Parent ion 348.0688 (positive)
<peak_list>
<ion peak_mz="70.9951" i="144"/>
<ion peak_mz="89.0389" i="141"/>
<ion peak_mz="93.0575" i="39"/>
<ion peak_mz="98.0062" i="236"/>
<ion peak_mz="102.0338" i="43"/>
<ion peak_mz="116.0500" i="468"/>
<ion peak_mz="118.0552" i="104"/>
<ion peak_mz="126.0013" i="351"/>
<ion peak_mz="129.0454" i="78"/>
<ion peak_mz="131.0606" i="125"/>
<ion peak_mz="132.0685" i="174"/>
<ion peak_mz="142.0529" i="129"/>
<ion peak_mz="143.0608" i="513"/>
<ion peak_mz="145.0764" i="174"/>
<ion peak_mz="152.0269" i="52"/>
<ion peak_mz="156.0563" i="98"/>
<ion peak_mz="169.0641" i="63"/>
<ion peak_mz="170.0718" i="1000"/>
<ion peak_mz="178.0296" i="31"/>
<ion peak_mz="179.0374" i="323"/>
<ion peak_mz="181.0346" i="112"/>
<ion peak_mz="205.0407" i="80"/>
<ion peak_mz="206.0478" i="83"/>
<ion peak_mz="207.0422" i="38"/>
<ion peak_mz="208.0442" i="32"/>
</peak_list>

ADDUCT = [M+H]+
CANDIDATE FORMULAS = C7H16Cl2FN9S (+1.4 ppm), C10H9ClF3N9 (-1.8 ppm), C15H14ClN5OS (+2.2 ppm); 101 CHNOPSFCl formulas within 10 ppm
FORMULA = C15H14ClN5OS
SMILES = c1nc(C)c(C(=O)NCc2ccc(C)nc2-n2cc(Cl)cn2)s1
INSTRUMENT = Bruker timsTOF Pro 2
COLLISION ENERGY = 60 eV
CCS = 180.6
